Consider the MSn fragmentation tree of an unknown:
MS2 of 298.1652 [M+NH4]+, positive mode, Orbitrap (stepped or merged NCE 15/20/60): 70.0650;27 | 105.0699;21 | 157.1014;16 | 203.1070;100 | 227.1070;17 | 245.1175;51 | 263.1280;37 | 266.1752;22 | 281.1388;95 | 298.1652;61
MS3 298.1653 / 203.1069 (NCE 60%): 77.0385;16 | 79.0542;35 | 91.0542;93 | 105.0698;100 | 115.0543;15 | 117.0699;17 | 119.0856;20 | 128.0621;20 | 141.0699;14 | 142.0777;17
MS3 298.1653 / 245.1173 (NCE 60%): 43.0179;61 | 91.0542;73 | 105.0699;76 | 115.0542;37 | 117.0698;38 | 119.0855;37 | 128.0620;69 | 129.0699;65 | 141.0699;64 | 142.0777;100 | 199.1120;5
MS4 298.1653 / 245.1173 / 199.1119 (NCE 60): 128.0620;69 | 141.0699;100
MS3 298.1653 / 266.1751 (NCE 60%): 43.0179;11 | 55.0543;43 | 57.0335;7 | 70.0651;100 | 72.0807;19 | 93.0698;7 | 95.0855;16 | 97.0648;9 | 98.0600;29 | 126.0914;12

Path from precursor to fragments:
C15H24NO5+, minus C2H9NO3 gives C13H15O2+
C15H24NO5+, minus H7NO2 gives C15H17O3+, minus CH2O2 gives C14H15O+
C15H24NO5+, minus O2 gives C15H24NO3+
FORMULA: C15H20O5
CLASS: Prenol lipids / Terpene lactones
SMILES: C=C1C(=O)OC2C1CCC(C)C1(CCC(=O)O1)C2(C)O
